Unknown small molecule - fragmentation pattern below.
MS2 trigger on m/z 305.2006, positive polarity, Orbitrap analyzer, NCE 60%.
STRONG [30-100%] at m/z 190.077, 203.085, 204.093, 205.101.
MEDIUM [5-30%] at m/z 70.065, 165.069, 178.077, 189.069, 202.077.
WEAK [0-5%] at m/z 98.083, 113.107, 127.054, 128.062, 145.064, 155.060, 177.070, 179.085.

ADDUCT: [M+H]+
FORMULA: C21H24N2
SMILES: CN1CCN(CC2c3ccccc3C=Cc3ccccc32)CC1
